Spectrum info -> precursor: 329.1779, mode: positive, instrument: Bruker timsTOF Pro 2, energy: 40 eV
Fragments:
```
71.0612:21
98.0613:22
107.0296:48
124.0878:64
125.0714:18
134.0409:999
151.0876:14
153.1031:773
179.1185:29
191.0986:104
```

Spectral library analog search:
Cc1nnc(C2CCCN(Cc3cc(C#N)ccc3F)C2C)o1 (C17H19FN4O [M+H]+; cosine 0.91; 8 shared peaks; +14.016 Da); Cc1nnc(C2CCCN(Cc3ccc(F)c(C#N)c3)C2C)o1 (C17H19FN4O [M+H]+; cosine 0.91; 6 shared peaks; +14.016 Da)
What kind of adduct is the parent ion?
[M+H]+
What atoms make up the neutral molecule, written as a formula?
C18H21FN4O
List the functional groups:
tertiary amine, nitrile, benzene ring, piperidine, aryl fluoride
Which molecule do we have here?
5-{[(2S,3S)-3-(5-ethyl-1,3,4-oxadiazol-2-yl)-2-methylpiperidin-1-yl]methyl}-2-fluorobenzonitrile
Write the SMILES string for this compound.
CCc1nnc(C2CCCN(Cc3ccc(F)c(C#N)c3)C2C)o1
